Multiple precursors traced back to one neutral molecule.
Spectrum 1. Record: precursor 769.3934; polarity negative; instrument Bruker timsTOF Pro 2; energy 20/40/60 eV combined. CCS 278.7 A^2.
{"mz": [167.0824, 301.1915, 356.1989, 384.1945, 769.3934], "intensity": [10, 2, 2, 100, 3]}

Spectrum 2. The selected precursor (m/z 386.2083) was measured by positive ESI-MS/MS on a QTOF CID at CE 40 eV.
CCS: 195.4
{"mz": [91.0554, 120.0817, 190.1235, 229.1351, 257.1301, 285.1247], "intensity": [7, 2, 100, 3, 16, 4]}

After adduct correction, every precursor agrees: 385.2003 from 769.3934 as [2M-H]-; 385.2010 from 386.2083 as [M+H]+.
Formula: C21H27N3O4
Give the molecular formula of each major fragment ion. from the [2M-H]- precursor, 384.1945 C21H26N3O4-, 167.0824 C8H11N2O2-
Structure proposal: O=C(C(c1ccccc1)N1CCC(O)CC1)N1CCC(c2cc(O)no2)CC1
